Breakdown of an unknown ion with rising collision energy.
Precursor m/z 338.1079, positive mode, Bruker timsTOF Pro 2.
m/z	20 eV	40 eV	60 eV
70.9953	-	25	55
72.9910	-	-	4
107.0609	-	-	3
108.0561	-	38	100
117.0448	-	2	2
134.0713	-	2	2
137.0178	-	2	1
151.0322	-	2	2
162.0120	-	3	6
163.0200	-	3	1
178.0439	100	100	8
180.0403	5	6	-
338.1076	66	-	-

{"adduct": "[M+H]+", "fragments": "178.0439 C8H8N3S+", "formula": "C17H15N5OS", "smiles": "Cc1ccc2ncn(Cc3csc(-c4cnn(C)c4)n3)c(=O)c2c1"}
